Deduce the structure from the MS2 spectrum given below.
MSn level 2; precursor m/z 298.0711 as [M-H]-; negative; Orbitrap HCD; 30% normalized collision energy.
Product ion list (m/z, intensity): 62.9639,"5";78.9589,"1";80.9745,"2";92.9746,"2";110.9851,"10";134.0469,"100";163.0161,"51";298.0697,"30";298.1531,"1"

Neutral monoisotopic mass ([M-H]-): 298.0711 + 1.0073 = 299.0784 Da
Tolerance 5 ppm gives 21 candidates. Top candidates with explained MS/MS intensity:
C10H14N5O4P +0.1 ppm, 100%
C11H14ClN5O3 -0.5 ppm, 100%
C9H10FN7O4 +1.8 ppm, 94%
C7H12F3N7OS +2.6 ppm, 88%
C12H9F4N5 -3.4 ppm, 58%
C10H14N5O4P and C11H14ClN5O3 explain the fragments about equally well. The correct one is C10H14N5O4P (+0.1 ppm, RDBE 7).
Reading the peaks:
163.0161 C5H8O4P-, loss of C5H5N5
134.0469 C5H4N5-, loss of C5H9O4P
110.9851 CH4O4P-, loss of C9H9N5
62.9639 O2P-, loss of C10H13N5O2
Which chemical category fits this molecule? Purines and purine derivatives
It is Besifovir, C10H14N5O4P; SMILES string Nc1ncc2ncn(CC3(OCP(=O)(O)O)CC3)c2n1.
